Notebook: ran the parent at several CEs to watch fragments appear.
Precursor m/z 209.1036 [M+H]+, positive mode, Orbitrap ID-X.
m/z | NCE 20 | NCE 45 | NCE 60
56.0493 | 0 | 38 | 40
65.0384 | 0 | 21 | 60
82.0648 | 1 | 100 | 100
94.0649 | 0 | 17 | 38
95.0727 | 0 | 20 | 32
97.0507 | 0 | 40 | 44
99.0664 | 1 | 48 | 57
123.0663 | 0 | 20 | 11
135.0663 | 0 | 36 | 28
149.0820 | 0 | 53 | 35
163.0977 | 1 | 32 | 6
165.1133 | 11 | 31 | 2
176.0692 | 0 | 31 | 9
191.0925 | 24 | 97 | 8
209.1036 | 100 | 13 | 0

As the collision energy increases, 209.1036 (C9H13N4O2+) gives way to 82.0648 (C5H8N+) as the dominant ion.
Write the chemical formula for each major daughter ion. 191.0925 C9H11N4O+, 176.0692 C8H8N4O+, 165.1133 C8H13N4+, 163.0977 C8H11N4+, 149.0820 C7H9N4+, 135.0663 C6H7N4+, 123.0663 C5H7N4+, 99.0664 C3H7N4+. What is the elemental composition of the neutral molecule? C9H12N4O2. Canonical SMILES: CC1=C(C(=O)O)C(C)n2ncnc2N1C.
